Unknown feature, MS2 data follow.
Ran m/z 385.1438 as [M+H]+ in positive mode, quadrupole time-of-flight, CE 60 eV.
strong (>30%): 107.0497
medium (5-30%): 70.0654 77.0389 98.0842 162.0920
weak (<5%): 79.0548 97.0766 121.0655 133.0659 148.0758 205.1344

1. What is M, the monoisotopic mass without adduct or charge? 384.1353
2. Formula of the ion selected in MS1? C20H22ClN4O2+
3. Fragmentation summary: 205.1344 C12H17N2O+, 162.0920 C10H12NO+, 107.0497 C7H7O+, 98.0842 C5H10N2+, 97.0766 C5H9N2+, 79.0548 C6H7+, 77.0389 C6H5+, 70.0654 C4H8N+
4. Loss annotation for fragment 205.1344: C8H5ClN2O
5. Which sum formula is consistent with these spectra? C20H21ClN4O2
6. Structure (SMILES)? Oc1cccc(CN2CCN(Cc3nnc(-c4ccccc4Cl)o3)CC2)c1
